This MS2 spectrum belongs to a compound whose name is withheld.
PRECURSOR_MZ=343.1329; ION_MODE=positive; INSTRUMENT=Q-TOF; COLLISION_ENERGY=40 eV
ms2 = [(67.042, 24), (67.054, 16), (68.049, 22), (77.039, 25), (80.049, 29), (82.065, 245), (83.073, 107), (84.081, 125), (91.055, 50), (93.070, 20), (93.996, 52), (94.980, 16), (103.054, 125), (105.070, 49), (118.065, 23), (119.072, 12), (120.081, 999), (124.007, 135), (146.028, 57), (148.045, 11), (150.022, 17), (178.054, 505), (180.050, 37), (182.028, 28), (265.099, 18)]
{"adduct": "[M+H]+", "neutral_mass": "342.1249", "precursor_ion": "C15H23N2O5S+", "fragments": "178.054 C6H12NO3S+; 120.081 C8H10N+; 82.065 C5H8N+", "diagnostic_ions": "120.081 = phenylalanine immonium; 91.055 = benzyl/tropylium; 84.081 = tetrahydropyridinium (piperidine type)", "formula": "C15H22N2O5S", "rdbe": "6", "groups": "carboxylic acid; methoxy; sulfonamide; benzene ring; piperidine", "smiles": "COC1CCN(S(=O)(=O)NC(Cc2ccccc2)C(=O)O)CC1", "name": "(2S)-2-{[(4-methoxypiperidin-1-yl)sulfonyl]amino}-3-phenylpropanoic acid"}
